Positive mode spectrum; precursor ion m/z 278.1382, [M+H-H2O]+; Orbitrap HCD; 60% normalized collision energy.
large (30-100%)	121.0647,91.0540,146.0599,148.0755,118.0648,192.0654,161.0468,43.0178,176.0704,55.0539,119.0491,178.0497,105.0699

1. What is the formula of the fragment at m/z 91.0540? C7H7+
2. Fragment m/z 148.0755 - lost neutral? C6H10O3
3. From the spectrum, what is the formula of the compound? C15H21NO5
4. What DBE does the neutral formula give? 6
5. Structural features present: lactam; alcohol; methoxy; benzene ring
6. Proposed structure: COc1c(C)c(OCC(O)C(C)(C)O)cc2c1CNC2=O
7. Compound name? Arcopiniol C
